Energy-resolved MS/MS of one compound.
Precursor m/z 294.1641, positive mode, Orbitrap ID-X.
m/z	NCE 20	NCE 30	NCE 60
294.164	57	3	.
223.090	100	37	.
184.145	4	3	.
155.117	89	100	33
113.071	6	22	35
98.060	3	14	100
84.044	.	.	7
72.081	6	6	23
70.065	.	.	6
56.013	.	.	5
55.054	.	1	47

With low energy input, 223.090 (C11H15N2OS+) is the prominent product ion; with high energy input, 98.060 (C5H8NO+) is.
Adduct	[M+H]+
Formula	C15H23N3OS
Smiles	C1CN(C(C)CNC(=O)N2CCCC2)Cc2ccsc21
